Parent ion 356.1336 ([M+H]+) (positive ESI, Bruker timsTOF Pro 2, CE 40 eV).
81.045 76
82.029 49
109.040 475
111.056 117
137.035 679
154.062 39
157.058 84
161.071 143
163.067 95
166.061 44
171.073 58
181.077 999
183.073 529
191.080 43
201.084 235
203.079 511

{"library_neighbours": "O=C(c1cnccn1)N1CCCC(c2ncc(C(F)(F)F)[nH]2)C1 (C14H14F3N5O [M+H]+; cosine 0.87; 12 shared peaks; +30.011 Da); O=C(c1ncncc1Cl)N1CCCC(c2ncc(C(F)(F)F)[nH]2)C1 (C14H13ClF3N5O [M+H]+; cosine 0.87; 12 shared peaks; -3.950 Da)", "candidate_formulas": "C16H20F2N3O2P (+0.6 ppm), C11H26N5O2PS2 (-0.6 ppm), C15H16F3N5O2 (+2.0 ppm), C11H23Cl2N7O2 (-7.6 ppm); 74 CHNOPSFCl formulas within 10 ppm", "formula": "C15H16F3N5O2", "name": "3-methoxy-6-{3-[5-(trifluoromethyl)-1H-imidazol-2-yl]piperidine-1-carbonyl}pyridazine", "smiles": "COc1ccc(C(=O)N2CCCC(c3ncc(C(F)(F)F)[nH]3)C2)nn1"}
